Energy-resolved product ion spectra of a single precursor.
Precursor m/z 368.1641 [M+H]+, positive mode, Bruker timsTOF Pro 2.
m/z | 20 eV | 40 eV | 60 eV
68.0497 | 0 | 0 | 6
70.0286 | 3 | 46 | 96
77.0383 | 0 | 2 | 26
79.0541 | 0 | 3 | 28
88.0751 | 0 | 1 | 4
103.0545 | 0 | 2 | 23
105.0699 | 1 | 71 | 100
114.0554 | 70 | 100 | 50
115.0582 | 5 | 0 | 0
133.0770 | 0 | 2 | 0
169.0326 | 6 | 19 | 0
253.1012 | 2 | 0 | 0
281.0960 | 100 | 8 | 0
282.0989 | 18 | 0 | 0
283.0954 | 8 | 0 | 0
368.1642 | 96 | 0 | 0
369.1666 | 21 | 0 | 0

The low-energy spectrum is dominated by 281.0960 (C13H17N2O3S+), the high-energy spectrum by 105.0699 (C8H9+).
Question: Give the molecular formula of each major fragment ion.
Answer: 281.0960 C13H17N2O3S+, 169.0326 C8H9O2S+, 114.0554 C5H8NO2+, 105.0699 C8H9+, 103.0545 C8H7+, 77.0383 C6H5+, 70.0286 C3H4NO+
Question: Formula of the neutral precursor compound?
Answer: C17H25N3O4S
Question: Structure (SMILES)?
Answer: Cc1ccc(S(=O)(=O)N2CCN(C(=O)N3CCOCC3)CC2)c(C)c1
